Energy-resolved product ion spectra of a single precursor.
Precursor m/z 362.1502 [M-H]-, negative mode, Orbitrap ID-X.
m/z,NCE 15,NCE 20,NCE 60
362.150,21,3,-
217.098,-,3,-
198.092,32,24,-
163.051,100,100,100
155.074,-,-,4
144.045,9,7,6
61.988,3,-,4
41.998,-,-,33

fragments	198.092 C13H12NO-, 163.051 C8H7N2O2-, 41.998 CNO-
formula	C21H21N3O3
np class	Alkaloids / Anthranilic acid alkaloids
smiles	CC1(C)C=CN2C(=O)C3=CCCN3C(=O)C2CC12Nc1ccccc1C2=O
name	Austamide
main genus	Aspergillus
